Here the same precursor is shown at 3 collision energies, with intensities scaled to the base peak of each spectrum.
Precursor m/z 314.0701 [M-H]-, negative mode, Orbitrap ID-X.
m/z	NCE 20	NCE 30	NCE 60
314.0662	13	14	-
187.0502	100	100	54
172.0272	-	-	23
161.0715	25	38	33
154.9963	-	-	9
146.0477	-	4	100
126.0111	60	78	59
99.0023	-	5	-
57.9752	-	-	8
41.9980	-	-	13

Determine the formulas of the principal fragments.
161.0715 C9H9N2O-; 126.0111 C6H5ClN-; 41.9980 CNO-
Neutral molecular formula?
C16H14ClN3O2
2D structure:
CN1C(=O)Cc2cc(NC(=O)Nc3cccc(Cl)c3)ccc21
